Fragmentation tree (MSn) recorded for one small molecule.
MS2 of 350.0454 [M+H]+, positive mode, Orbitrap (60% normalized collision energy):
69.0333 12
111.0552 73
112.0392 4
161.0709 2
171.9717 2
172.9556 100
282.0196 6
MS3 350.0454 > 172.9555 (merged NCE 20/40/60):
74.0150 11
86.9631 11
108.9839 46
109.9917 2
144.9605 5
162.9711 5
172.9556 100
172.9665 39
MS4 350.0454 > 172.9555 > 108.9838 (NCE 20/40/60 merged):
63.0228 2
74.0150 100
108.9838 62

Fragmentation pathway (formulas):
C16H14Cl2N3O2+ -(C9H11N3O)-> C7H3Cl2O+ -(CHClO)-> C6H2Cl+
Composition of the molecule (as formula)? C16H13Cl2N3O2. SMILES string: O=C(Nc1ccnc(NC(=O)C2CC2)c1)c1c(Cl)cccc1Cl.
